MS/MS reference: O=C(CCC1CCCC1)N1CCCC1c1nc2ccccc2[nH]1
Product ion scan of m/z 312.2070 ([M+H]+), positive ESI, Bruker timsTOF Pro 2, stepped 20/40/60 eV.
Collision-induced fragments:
mz: 70.0653, I: 0.158, ann: C4H8N+; mz: 119.0608, I: 0.882, ann: C7H7N2+; mz: 156.0689, I: 0.245, ann: C10H8N2+; mz: 171.0923, I: 0.635, ann: C11H11N2+; mz: 188.1189, I: 0.268, ann: C11H14N3+; mz: 312.2075, I: 1.000, ann: C19H26N3O+
CCS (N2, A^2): 181.6
